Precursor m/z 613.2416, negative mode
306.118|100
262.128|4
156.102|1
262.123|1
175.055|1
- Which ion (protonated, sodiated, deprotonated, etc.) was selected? [2M-H]-
- From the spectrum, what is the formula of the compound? C16H21NO3S
- Elemental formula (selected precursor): C32H41N2O6S2-
- What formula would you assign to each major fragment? 306.118 C16H20NO3S-
- Tentative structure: O=C(O)CCC1CCN(C(=O)C2CC2c2ccsc2)CC1
- What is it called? rac-3-{1-[(1R,2R)-2-(thiophen-3-yl)cyclopropanecarbonyl]piperidin-4-yl}propanoic acid
- Which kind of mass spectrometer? Bruker timsTOF Pro 2
- Energy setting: stepped 20/40/60 eV
- CCS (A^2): 242.9
